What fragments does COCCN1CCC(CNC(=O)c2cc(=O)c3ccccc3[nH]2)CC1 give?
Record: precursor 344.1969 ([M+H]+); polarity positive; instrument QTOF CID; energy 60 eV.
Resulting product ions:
INTENSE (> 30 %): 144.045; 156.139 | MODERATE (5–30 %): 81.070; 82.066; 89.039; 96.082; 98.097; 116.050; 124.113; 146.060; 167.119 | FAINT (≤ 5 %): 67.054; 70.065; 77.038; 79.054; 88.076; 94.065; 102.091; 170.059; 171.056
